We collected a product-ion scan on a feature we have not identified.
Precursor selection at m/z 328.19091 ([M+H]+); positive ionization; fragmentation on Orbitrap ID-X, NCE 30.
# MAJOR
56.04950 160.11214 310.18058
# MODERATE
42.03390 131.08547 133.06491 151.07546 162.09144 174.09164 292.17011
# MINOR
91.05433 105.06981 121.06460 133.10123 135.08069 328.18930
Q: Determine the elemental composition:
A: C20H25NO3
Q: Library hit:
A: Traxoprodil
Q: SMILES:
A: c1(C2(O)CCN(C(C)C(O)c3ccc(O)cc3)CC2)ccccc1
